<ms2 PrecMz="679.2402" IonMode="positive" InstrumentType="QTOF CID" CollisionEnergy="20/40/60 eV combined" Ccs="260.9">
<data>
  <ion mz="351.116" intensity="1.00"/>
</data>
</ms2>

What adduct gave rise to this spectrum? [2M+Na]+
What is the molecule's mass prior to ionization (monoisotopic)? 328.1259
Molecular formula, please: C13H15F3N6O
What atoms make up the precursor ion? C26H30F6N12NaO2+
